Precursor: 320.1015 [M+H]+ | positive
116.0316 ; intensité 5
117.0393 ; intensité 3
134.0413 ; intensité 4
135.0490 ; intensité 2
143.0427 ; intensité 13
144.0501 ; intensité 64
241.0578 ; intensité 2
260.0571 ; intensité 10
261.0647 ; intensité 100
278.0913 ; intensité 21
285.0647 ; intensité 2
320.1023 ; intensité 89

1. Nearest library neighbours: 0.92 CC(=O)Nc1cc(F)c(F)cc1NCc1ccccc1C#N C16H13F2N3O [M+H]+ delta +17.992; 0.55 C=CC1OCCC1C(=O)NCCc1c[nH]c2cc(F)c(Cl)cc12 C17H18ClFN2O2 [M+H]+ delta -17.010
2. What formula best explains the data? C16H12F3N3O
3. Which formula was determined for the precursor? C16H13F3N3O+
4. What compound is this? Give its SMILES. Fc1cc(NC(C)=O)c(NCc2cc(F)ccc2C#N)cc1F
5. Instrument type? Bruker timsTOF Pro 2
6. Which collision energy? stepped 20/40/60 eV
7. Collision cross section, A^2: 166.2
